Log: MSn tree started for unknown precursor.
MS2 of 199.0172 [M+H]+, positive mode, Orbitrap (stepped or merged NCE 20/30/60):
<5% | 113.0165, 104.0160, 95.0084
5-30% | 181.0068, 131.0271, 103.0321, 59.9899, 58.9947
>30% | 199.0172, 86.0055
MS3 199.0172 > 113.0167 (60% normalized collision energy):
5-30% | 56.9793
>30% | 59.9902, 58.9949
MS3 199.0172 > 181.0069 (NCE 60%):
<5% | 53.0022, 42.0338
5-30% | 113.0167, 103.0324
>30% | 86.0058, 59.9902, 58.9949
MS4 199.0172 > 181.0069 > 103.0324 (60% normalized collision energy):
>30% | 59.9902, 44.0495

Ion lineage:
C7H7N2O3S+ -(C3H2O3)-> C4H5N2S+
C7H7N2O3S+ -(H2O)-> C7H5N2O2S+
Neutral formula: C7H6N2O3S. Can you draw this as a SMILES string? O=C(O)c1cnc2n(c1=O)CCS2.
